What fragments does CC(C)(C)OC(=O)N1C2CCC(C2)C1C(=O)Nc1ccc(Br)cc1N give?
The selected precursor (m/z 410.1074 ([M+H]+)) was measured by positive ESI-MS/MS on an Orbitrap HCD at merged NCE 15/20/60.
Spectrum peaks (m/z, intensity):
68.0491 28
96.0804 100
196.9705 18
292.0443 30
310.0549 81
354.0449 6
